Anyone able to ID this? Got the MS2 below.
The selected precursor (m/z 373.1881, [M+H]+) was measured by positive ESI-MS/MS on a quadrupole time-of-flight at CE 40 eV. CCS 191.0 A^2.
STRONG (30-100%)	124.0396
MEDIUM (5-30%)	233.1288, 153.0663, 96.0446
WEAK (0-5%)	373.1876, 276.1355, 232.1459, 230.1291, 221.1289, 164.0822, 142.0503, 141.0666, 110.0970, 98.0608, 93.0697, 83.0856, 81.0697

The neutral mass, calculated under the [M+H]+ assumption, is 373.1881 - 1.0073 = 372.1808 Da.
Q: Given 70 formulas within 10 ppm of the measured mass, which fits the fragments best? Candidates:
C12H24N10O2S +1.0 ppm, 100%
C17H29N2O5P -1.6 ppm, 100%
C19H24N4O4 +2.9 ppm, 100%
Coverage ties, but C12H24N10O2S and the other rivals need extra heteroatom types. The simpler C19H24N4O4 is right (+2.9 ppm; RDBE 10).
Proposed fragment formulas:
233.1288 C13H17N2O2+, loss of C6H8N2O2
232.1459 C13H18N3O+, loss of C6H7NO3
153.0663 C7H9N2O2+, loss of C12H16N2O2
124.0396 C6H6NO2+, loss of C13H19N3O2
110.0970 C7H12N+, loss of C12H13N3O4
96.0446 C5H6NO+, loss of C14H19N3O3
Identified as CCc1nc(C(=O)N2CC3CCCN(C(=O)c4coc(CC)n4)C3C2)co1 (molecular formula C19H24N4O4).
